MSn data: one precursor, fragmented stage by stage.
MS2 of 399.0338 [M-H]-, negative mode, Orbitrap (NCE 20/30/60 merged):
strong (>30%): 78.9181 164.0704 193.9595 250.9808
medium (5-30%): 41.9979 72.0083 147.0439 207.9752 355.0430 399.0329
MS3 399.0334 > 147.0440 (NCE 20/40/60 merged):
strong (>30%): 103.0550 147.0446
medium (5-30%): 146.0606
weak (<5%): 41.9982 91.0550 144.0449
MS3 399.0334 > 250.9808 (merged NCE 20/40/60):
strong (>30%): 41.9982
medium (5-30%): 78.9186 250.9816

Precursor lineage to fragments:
C19H16BrN2O3- -(C10H9BrN2O)-> C9H7O2-
C19H16BrN2O3- -(C9H8O2)-> C10H8BrN2O-
{"formula": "C19H17BrN2O3", "class": "Carboxylic acids and derivatives / Amino acids, peptides, and analogues", "smiles": "c1ccc(Br)c2ccn(CC(=O)NC(Cc3ccccc3)C(=O)O)c12"}
